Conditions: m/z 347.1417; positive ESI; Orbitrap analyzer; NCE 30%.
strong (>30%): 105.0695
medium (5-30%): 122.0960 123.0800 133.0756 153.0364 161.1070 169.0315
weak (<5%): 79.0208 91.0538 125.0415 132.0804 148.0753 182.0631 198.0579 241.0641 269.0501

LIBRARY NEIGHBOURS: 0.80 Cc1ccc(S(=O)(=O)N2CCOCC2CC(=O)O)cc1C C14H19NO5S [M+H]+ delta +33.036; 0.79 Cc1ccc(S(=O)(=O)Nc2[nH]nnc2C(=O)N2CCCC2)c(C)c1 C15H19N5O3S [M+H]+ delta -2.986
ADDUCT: [M+H]+
CANDIDATE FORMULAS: C11H16F6N6 (+1.0 ppm), C15H20F2N2O5 (+1.1 ppm), C18H22N2O3S (-2.0 ppm); 42 CHNOPSFCl formulas within 5 ppm
FORMULA: C18H22N2O3S
FRAGMENTS: 161.1070 C10H13N2+, 153.0364 C8H9OS+, 105.0695 C8H9+
SMILES: Cc1ccc(C)c(S(=O)(=O)NCC(=O)NCCc2ccccc2)c1
